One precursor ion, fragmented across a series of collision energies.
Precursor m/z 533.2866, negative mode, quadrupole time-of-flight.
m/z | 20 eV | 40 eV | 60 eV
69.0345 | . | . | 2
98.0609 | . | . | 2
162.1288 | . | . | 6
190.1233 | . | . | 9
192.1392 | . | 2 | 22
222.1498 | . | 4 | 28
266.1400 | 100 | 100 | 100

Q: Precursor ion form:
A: [2M-H]-
Q: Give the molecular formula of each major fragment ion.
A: 266.1400 C14H20NO4-, 222.1498 C13H20NO2-, 192.1392 C12H18NO-
Q: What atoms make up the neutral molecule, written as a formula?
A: C14H21NO4
Q: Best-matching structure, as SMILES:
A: CCC1(C(=O)N2CCC3(CC2)CC3C(=O)O)COC1
